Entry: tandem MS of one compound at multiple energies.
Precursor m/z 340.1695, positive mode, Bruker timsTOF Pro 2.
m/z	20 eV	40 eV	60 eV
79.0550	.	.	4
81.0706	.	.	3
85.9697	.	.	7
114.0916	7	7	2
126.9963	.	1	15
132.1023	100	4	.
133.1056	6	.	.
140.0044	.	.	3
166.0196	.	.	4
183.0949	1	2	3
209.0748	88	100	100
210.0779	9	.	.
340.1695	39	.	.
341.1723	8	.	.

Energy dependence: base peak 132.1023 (C6H14NO2+) at low CE -> 209.0748 (C10H13N2OS+) at high CE.
Selected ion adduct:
[M+H]+
Note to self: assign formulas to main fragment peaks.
209.0748 C10H13N2OS+; 132.1023 C6H14NO2+; 126.9963 C4H3N2OS+
Candidate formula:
C16H25N3O3S
Any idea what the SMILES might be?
CC(O)C1CN(C(=O)Nc2ncc(C3CCCCC3)s2)CCO1
